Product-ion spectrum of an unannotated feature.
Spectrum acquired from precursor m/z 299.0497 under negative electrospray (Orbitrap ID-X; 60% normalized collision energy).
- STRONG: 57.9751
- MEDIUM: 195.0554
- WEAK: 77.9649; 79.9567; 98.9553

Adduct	[M-H]-
Formula	C15H12N2O3S
Name	3-((5-(Naphthalen-2-yl)-1,3,4-oxadiazol-2-yl)thio)propanoic acid
Smiles	O=C(O)CCSc1nnc(-c2ccc3ccccc3c2)o1
